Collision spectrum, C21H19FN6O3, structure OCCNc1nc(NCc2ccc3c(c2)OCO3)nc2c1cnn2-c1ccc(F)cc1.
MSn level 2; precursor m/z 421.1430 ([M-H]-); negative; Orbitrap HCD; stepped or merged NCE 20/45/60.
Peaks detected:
S over 30%: 135.035 / 175.050 / 421.141. M 5 to 30%: 65.014 / 146.024 / 159.035 / 215.072. W up to 5%: 201.057.
